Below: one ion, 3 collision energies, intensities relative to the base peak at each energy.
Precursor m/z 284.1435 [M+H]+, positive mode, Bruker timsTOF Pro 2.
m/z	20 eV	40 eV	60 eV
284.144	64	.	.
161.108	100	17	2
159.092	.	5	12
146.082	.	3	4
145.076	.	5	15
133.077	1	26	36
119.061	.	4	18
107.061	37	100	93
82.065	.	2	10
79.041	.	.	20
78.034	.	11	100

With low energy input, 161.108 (C10H13N2+) is the prominent product ion; with high energy input, 78.034 (C5H4N+) is.
Question: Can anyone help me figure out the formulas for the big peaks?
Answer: 161.108 C10H13N2+, 159.092 C10H11N2+, 145.076 C9H9N2+, 133.077 C8H9N2+, 119.061 C7H7N2+, 107.061 C6H7N2+, 78.034 C5H4N+
Question: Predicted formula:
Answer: C13H21N3O2S
Question: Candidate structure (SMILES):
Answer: C1CN(c2ccccn2)CCC1N(CC)S(C)(=O)=O
